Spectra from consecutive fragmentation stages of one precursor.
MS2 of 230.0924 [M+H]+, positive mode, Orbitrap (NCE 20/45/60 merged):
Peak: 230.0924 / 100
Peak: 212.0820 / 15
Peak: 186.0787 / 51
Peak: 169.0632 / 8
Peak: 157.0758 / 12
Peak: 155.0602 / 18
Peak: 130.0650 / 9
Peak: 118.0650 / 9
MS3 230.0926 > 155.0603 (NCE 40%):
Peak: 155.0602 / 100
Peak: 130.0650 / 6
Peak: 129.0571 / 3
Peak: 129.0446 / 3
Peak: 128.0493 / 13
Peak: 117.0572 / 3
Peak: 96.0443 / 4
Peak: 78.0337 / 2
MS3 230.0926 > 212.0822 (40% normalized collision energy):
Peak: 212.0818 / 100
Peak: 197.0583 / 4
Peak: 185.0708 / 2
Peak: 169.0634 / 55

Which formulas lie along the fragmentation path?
C12H12N3O2+ -(C2H5NO2)-> C10H7N2+
C12H12N3O2+ -(H2O)-> C12H10N3O+
Formula: C12H11N3O2
Smiles: COc1cc(C=NO)nc(-c2ccccn2)c1
Name: (E)-4-Methoxy(2,2'-bipyridine)-6-carboxaldehyde oxime
